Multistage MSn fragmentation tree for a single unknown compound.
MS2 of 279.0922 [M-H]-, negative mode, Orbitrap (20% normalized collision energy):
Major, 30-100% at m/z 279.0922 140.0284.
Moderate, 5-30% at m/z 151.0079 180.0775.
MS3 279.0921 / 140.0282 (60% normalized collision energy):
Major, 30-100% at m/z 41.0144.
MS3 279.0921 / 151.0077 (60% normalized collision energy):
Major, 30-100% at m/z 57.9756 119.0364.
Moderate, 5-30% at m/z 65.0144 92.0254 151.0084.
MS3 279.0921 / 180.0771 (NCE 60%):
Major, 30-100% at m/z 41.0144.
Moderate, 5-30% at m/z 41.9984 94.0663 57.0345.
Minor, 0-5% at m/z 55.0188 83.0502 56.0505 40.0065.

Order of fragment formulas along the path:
C12H15N4O2S-, minus C7H9NO2 gives C5H6N3S-
C12H15N4O2S-, minus C7H12O2 gives C5H3N4S-
formula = C12H16N4O2S
smiles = C1C2CC2(O)CCN1C(=O)Nc1nc(C2CC2)ns1
name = rac-(1R,6R)-N-(3-cyclopropyl-1,2,4-thiadiazol-5-yl)-6-hydroxy-3-azabicyclo[4.1.0]heptane-3-carboxamide
